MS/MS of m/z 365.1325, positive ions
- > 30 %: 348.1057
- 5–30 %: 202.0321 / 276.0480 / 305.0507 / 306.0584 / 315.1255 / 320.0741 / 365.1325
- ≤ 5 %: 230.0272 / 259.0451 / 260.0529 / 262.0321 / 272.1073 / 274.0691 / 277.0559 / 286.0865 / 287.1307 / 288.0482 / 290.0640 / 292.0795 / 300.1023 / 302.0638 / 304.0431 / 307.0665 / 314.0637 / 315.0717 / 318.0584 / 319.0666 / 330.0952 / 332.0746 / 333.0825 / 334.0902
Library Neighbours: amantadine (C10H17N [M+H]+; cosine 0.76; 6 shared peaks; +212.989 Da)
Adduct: [M+H]+
Formula: C21H20N2O2S
Neutral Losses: H3N (ammonia) to 348.1057
Groups: phenol; primary amine; benzene ring; pyridine; thiophene
Smiles: Cc1cc(O)c(-c2ccc(C(C)CN)cc2)c2c1[nH]c(=O)c1sccc12
Instrument: Orbitrap ID-X, MSn scans merged into one pseudo-MS2
Collision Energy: stepped or merged NCE 15/20/40/60
